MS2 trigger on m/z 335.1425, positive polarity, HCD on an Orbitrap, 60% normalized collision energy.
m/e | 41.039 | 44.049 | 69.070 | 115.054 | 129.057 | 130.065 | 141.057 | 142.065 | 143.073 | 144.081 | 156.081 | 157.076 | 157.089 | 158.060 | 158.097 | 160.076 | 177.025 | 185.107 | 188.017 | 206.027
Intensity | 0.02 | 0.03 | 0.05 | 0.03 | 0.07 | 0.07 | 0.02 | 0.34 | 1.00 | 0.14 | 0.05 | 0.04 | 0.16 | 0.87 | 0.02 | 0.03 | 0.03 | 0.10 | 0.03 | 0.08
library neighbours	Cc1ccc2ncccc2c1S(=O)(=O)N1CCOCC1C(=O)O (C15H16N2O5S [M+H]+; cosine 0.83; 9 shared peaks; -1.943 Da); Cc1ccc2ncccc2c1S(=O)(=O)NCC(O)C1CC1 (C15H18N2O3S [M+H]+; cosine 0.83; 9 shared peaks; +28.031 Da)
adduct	[M+H]+
candidate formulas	C17H22N2O3S (+0.3 ppm), C12H25F3N2OS2 (-2.4 ppm), C18H15FN6 (+3.0 ppm), C11H25Cl2FN4O2 (+4.1 ppm); 33 CHNOPSFCl formulas within 5 ppm
formula	C17H22N2O3S
smiles	c1ccnc2ccc(C)c(S(=O)(=O)N3CCOCC3(C)CC)c12
